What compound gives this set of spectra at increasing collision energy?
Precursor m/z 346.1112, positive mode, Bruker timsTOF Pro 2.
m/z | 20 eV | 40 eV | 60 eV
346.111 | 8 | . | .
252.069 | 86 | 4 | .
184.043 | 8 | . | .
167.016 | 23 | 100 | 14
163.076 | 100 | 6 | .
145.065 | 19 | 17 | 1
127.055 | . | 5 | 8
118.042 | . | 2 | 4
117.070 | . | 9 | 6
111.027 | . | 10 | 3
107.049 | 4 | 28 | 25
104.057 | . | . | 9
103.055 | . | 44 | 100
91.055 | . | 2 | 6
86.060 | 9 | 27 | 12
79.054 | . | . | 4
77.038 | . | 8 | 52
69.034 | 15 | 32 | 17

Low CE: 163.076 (C10H11O2+) most intense. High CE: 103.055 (C8H7+) most intense.
Ion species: [M+H]+
Best-fit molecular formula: C18H19NO4S
In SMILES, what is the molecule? O=C(CCCOc1ccccc1)NC1CS(=O)(=O)c2ccccc21
